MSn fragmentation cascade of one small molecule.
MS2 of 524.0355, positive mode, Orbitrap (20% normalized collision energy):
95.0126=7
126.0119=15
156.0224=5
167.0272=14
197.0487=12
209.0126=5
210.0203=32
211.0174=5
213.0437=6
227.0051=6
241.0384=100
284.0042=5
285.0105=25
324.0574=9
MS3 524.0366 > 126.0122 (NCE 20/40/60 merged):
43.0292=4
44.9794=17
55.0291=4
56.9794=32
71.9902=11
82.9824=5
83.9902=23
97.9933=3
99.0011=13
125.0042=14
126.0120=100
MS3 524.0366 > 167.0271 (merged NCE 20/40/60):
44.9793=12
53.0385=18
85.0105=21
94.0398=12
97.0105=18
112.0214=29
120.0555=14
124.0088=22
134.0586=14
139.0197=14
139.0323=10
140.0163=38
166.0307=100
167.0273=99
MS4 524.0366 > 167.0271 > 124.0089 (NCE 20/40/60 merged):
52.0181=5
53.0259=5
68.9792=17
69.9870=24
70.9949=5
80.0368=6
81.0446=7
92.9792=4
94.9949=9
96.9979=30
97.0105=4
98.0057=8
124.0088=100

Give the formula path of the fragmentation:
C19H18N5O7S3+ -(C15H14N2O7S2)-> C4H4N3S+
C19H18N5O7S3+ -(C12H11N3O6S2)-> C7H7N2OS+ -(C2H3O)-> C5H4N2S+
Q: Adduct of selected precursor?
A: [M+H]+
Q: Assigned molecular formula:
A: C19H17N5O7S3
Q: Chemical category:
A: Organoheterocyclic compounds > Lactams > Beta lactams
Q: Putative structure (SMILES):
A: CON=C(C(=O)NC1C(=O)N2C(C(=O)O)=C(CSC(=O)c3ccco3)CSC12)c1csc(N)n1
Q: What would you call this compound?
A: Ceftiofur
